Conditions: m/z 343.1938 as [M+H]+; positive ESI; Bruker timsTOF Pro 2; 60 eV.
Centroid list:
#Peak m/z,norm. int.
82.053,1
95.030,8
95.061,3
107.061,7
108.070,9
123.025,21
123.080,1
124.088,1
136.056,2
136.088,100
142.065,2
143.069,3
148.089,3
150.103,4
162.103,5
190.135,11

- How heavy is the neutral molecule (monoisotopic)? 342.1856
- Assign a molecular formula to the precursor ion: C19H24FN4O+
- Annotate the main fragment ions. 123.025 C7H4FO+, 95.030 C6H4F+
- m/z 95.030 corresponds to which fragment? C6H4F+
- The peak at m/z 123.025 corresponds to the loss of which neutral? C12H20N4
- Anyone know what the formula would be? C19H23FN4O
- Equivalents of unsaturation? 10
- Annotated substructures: amide; benzene ring; piperidine; pyrimidine; aryl fluoride
- Enter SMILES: Cc1cc(N2CCC(N(C)C(=O)c3cccc(F)c3)CC2)nc(C)n1
